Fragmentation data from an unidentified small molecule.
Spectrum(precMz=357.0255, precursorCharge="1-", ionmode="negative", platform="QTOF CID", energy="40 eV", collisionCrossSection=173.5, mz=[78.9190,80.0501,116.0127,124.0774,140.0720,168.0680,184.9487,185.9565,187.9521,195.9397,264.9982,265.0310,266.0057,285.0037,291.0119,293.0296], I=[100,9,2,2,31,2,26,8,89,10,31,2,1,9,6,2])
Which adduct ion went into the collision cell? [M-H]-. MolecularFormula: C14H16BrFN2O3. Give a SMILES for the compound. Brc1ccc(NC(=O)CN2CCCC2(C)C(=O)O)c(F)c1. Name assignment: 1-{[(4-bromo-2-fluorophenyl)carbamoyl]methyl}-2-methylpyrrolidine-2-carboxylic acid.
